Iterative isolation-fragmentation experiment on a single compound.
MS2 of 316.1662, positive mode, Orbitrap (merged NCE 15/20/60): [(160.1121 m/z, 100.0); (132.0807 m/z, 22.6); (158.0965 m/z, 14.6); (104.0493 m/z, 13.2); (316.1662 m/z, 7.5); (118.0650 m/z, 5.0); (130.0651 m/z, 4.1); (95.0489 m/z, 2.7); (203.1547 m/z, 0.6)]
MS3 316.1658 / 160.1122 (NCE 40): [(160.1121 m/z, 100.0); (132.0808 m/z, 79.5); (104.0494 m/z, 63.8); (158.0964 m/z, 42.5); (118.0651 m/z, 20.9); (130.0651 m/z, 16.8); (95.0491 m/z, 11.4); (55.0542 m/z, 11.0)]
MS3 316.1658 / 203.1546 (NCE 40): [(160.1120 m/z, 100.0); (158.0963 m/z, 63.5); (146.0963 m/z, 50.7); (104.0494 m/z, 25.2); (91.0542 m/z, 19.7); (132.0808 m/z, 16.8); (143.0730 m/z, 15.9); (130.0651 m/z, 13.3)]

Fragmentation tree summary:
C17H22N3O3+, minus C6H8N2O3 gives C11H14N+
C17H22N3O3+, minus C4H3NO3 gives C13H19N2+
Question: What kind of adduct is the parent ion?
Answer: [M+H]+
Question: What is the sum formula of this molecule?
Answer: C17H21N3O3
Question: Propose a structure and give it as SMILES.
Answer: CN(Cc1nc(C(=O)O)co1)C1CCCN(c2ccccc2)C1
